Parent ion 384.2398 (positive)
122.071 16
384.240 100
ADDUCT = [M+H]+
FORMULA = C21H29N5O2
NAME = Tandospirone
SMILES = O=C1C2C3CCC(C3)C2C(=O)N1CCCCN1CCN(c2ncccn2)CC1
INSTRUMENT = Orbitrap ID-X
COLLISION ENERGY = NCE 20
